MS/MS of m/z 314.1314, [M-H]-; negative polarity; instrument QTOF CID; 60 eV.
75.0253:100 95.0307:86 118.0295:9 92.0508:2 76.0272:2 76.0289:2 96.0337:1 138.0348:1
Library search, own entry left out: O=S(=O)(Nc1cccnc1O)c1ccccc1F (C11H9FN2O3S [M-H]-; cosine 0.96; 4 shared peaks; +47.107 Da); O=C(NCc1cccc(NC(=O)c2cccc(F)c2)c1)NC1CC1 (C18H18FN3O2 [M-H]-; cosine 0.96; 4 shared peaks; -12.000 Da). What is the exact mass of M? 315.1383. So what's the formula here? C17H18FN3O2. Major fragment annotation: 118.0295 C7H4NO-; 95.0307 C6H4F-. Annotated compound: N-(3-{[(ethylcarbamoyl)amino]methyl}phenyl)-3-fluorobenzamide. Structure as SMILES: CCNC(=O)NCc1cccc(NC(=O)c2cccc(F)c2)c1.
